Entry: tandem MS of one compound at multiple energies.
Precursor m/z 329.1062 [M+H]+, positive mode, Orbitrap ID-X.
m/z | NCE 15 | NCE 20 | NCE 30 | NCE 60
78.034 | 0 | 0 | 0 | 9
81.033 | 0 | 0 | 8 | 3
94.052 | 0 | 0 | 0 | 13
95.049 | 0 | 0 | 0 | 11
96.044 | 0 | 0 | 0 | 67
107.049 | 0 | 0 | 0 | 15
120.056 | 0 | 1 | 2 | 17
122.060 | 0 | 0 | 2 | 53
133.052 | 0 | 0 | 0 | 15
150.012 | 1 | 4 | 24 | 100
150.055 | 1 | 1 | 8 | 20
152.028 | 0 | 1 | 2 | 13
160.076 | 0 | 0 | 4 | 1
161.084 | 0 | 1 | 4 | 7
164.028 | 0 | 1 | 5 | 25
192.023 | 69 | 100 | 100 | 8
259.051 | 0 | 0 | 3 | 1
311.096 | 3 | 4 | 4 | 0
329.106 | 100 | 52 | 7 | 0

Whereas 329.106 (C16H17N4O2S+) is the most intense fragment under gentle conditions, 150.012 (C6H4N3S+) prevails under harsh ones.
{"fragments": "192.023 C8H6N3OS+; 164.028 C7H6N3S+; 152.028 C6H6N3S+; 150.055 C8H8NO2+; 150.012 C6H4N3S+; 133.052 C8H7NO+; 122.060 C7H8NO+; 120.056 C6H6N3+", "formula": "C16H16N4O2S", "smiles": "CCOc1ccc(NC(=O)CSc2nnc3ccccn23)cc1"}
